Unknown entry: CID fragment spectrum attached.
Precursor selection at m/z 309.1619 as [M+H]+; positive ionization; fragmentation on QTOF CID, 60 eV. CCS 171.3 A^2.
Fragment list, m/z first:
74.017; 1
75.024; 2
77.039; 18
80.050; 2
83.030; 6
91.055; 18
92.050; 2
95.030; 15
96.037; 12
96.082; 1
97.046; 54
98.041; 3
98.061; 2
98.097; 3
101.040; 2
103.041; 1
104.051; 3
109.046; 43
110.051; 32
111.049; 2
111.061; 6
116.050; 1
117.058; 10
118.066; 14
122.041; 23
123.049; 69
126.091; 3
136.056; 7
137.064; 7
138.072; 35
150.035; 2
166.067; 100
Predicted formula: C16H21FN2O3
What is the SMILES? CN(C)c1ccc(C(=O)OCC2CC(=O)N(CC)C2)c(F)c1
Identify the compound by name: (1-ethyl-5-oxopyrrolidin-3-yl)methyl 4-(dimethylamino)-2-fluorobenzoate
